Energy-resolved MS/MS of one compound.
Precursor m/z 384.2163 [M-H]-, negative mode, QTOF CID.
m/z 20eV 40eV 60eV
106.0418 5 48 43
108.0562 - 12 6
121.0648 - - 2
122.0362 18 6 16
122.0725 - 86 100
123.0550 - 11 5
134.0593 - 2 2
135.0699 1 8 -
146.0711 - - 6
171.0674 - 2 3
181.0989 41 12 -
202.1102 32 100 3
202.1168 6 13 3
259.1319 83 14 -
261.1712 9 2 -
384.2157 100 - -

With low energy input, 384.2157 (C19H26N7O2-) is the prominent product ion; with high energy input, 122.0725 (C6H8N3-) is.
Fragments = 259.1319 C12H15N6O-; 202.1102 C10H12N5-; 181.0989 C9H13N2O2-; 123.0550 C6H7N2O-; 122.0725 C6H8N3-; 122.0362 C5H4N3O-; 108.0562 C5H6N3-; 106.0418 C5H4N3-
Formula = C19H27N7O2
Smiles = Cc1cc(C)nc(-n2nc(C)cc2NC(=O)CNC2CCCCC2C(N)=O)n1
